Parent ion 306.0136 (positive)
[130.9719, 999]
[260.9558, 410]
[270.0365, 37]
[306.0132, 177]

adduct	[M+H]+
formula	C10H12ClN3O2S2
fragments	270.0365 C10H12N3O2S2+; 260.9558 C8H6ClN2O2S2+; 130.9719 C5H4ClS+
neutral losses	ClH (hydrogen chloride) to 270.0365; C2H7N (dimethylamine or ethylamine) to 260.9558
rdbe	6
groups	sulfonamide, thiophene, pyrazole, aryl chloride
smiles	CN(C)S(=O)(=O)c1cnn(Cc2ccc(Cl)s2)c1
instrument	Bruker timsTOF Pro 2
collision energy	20 eV
ccs	166.3
